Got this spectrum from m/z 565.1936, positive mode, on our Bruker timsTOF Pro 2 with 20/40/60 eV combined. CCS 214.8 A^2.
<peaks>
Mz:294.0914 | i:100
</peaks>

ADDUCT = [2M+Na]+
FORMULA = C13H15F2NO3
